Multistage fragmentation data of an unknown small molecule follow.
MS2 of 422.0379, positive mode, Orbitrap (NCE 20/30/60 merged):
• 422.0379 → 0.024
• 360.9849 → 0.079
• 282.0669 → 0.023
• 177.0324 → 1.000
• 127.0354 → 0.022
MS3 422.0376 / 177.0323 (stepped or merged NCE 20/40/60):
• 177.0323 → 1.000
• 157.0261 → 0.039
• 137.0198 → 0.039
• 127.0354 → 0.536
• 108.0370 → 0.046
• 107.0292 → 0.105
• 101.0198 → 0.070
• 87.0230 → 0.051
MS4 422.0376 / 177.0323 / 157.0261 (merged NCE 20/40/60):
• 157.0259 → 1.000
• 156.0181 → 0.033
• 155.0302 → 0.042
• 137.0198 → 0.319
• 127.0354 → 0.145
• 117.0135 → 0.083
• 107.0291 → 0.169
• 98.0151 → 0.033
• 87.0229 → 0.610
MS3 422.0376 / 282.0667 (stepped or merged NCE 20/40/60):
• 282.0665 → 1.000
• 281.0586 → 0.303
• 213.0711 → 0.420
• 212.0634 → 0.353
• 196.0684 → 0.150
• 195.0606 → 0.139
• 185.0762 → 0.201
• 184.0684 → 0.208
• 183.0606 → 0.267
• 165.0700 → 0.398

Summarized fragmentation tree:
C17H17BrF4NO2+, minus C9H12BrNO2 gives C8H5F4+, minus FH gives C8H4F3+
C17H17BrF4NO2+, minus C2H7BrNO gives C15H10F4O+
adduct	[M+H]+
formula	C17H16BrF4NO2
name	USP25/28 inhibitor AZ1
smiles	OCCNCc1cc(Br)ccc1OCc1ccc(F)c(C(F)(F)F)c1
